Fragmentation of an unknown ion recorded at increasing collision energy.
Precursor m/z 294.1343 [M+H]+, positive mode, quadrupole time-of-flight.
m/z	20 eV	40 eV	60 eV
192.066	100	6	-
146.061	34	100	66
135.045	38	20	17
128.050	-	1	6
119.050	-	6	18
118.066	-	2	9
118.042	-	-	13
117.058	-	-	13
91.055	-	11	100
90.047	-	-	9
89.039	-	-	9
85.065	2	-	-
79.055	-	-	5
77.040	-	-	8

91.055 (C7H7+) becomes the base peak at high energy, while 192.066 (C10H10NO3+) holds that role at low energy.
- Main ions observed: 192.066 C10H10NO3+, 146.061 C9H8NO+, 135.045 C8H7O2+, 119.050 C8H7O+, 118.042 C8H6O+, 117.058 C8H7N+, 91.055 C7H7+
- Give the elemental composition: C15H19NO5
- 2D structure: O=C(O)CNC(=O)c1ccccc1COC1CCOCC1
- Compound: 2-({2-[(oxan-4-yloxy)methyl]phenyl}formamido)acetic acid
